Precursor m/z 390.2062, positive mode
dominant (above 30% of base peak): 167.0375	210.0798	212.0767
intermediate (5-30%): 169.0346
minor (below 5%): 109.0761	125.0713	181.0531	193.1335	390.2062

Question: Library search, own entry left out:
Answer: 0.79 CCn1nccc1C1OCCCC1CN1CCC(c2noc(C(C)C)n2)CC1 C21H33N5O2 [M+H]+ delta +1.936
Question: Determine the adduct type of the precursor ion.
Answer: [M+H]+
Question: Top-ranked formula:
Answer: C20H28ClN5O
Question: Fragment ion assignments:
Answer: 210.0798 C10H13ClN3+; 167.0375 C8H8ClN2+
Question: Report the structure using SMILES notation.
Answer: CCn1nccc1C1OCCCC1CN1CCC(c2ncc(Cl)cn2)CC1
Question: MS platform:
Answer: Bruker timsTOF Pro 2
Question: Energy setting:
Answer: 40 eV
Question: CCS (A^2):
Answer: 192.4
